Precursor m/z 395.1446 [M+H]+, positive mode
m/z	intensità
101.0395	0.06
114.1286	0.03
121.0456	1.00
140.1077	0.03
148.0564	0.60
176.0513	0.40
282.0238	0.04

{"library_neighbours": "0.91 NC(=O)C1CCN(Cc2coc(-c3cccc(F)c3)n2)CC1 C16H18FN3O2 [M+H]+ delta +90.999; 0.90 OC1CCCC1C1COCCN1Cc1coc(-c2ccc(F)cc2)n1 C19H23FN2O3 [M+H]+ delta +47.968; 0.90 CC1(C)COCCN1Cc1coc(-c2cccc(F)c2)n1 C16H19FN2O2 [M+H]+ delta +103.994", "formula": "C19H23FN2O4S", "fragments": "282.0238 C12H9FNO4S+; 176.0513 C10H7FNO+; 148.0564 C9H7FN+", "smiles": "CCC1CCCCN1C(=O)CS(=O)(=O)Cc1coc(-c2cccc(F)c2)n1", "instrument": "Bruker timsTOF Pro 2", "collision_energy": "40 eV", "ccs": "189.5"}
